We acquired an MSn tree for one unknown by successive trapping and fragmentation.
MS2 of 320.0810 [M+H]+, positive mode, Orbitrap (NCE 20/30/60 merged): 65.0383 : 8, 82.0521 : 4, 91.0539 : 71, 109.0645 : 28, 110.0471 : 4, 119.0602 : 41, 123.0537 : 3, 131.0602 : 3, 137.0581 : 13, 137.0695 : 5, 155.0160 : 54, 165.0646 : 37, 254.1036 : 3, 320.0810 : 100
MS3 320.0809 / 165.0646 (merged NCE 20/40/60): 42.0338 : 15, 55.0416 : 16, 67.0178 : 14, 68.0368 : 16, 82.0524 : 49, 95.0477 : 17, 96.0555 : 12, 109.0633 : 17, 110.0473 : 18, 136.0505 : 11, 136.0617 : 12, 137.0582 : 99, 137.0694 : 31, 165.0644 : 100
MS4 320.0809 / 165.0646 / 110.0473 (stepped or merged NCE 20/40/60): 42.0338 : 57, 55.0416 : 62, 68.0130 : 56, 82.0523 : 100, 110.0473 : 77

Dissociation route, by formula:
C13H14N5O3S+, minus C7H7O2S gives C6H7N5O+, minus CHN3 gives C5H6N2O+
1. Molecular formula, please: C13H13N5O3S
2. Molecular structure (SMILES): Cc1ccc(S(=O)(=O)Nc2nc3nc(C)cc(=O)n3[nH]2)cc1
